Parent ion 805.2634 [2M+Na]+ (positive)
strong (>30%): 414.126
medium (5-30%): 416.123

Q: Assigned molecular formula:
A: C18H24ClF2NO4
Q: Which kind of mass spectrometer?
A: Bruker timsTOF Pro 2
Q: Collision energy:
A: 20 eV
Q: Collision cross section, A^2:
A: 275.8
